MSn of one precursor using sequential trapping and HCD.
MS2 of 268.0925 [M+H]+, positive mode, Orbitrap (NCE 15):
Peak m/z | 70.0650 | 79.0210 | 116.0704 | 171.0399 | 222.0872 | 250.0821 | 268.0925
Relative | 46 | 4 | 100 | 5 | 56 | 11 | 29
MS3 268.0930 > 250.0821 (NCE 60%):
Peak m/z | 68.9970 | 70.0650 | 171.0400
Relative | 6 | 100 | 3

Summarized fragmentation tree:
C11H14N3O5+ -(H2O)-> C11H12N3O4+
Molecular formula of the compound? C11H13N3O5. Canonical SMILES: Cn1c(=O)[nH]cc(C(=O)N2CCCC2C(=O)O)c1=O.
